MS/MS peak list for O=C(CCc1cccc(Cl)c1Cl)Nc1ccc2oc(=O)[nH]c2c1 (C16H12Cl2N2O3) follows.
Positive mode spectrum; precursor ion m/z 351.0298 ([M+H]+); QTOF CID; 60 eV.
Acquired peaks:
80.051 52
101.039 37 C8H5+
102.047 59 C8H6+
107.061 19 C6H7N2+
108.045 100 C6H6NO+
137.016 55 C8H6Cl+
158.977 41 C7H5Cl2+
172.992 19 C8H7Cl2+
Ion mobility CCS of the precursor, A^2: 177.8
